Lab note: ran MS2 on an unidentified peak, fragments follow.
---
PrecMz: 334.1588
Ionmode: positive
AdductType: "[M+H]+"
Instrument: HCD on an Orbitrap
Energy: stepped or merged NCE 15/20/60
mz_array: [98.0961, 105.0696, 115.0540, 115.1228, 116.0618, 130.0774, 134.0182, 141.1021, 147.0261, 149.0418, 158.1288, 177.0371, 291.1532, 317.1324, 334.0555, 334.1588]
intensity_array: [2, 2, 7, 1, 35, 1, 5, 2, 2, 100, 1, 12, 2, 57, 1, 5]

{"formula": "C17H23N3O2S", "groups": "amide, urea, thioether, benzene ring, piperidine", "smiles": "NC(=O)NCC1CCCN(C(=O)C2CCSc3ccccc32)C1"}
